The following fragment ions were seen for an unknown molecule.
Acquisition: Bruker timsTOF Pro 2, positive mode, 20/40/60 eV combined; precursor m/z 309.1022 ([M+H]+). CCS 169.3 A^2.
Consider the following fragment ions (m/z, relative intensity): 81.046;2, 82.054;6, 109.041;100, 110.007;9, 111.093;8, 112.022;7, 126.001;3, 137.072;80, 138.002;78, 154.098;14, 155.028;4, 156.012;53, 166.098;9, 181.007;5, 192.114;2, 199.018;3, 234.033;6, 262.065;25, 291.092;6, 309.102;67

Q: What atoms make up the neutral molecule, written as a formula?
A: C13H16N4O3S
Q: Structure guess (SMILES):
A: OC(=O)c1csc(CCNC(=O)c2cc(C)nn2CC)n1
Q: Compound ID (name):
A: 2-{2-[(1-ethyl-3-methyl-1H-pyrazol-5-yl)formamido]ethyl}-1,3-thiazole-4-carboxylic acid
